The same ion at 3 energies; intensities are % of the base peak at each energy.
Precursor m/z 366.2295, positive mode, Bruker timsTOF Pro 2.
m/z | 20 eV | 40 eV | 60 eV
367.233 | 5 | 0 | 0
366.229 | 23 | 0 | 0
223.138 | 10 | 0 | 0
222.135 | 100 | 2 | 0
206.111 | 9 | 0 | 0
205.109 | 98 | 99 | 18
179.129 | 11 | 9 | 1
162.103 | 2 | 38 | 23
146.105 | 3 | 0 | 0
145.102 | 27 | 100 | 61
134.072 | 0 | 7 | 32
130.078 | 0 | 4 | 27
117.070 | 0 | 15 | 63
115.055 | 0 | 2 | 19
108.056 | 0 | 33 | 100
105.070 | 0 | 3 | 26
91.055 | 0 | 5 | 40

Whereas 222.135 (C10H16N5O+) is the most intense fragment under gentle conditions, 108.056 (C5H6N3+) prevails under harsh ones.
By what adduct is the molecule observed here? [M+H]+. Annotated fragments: 222.135 C10H16N5O+, 205.109 C10H13N4O+, 179.129 C9H15N4+, 162.103 C9H12N3+, 145.102 C11H13+, 134.072 C7H8N3+, 130.078 C10H10+, 117.070 C9H9+. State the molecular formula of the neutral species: C21H27N5O. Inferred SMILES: O=C(NC1CCN(c2cccnn2)CC1)NC1CCC(C)c2ccccc21.
